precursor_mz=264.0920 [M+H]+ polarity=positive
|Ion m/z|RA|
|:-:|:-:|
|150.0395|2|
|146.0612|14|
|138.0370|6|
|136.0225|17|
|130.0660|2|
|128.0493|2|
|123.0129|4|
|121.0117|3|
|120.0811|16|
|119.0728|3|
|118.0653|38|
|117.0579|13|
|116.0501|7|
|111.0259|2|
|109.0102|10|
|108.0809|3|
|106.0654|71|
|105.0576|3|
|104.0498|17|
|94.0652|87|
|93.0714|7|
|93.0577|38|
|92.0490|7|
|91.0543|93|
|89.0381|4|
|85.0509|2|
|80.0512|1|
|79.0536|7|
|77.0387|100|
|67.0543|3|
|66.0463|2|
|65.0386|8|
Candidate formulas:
C8H14FN5O2S (-1.9 ppm), C11H13N5OS (+2.4 ppm), C6H8F3N9 (-2.9 ppm), C5H16Cl2FN7 (+7.2 ppm), C13H14ClN3O (+8.3 ppm); 20 CHNOPSFCl formulas within 10 ppm
Formula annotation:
C11H13N5OS
For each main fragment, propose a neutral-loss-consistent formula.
118.0653 C8H8N+, 106.0654 C7H8N+, 94.0652 C6H8N+, 91.0543 C7H7+, 77.0387 C6H5+
Which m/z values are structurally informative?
77.0387 = phenyl
Elucidated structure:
Cc1ccccc1NC(=O)CSc1nnnn1C
Instrument:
Bruker timsTOF Pro 2
Energy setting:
60 eV
CCS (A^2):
155.7
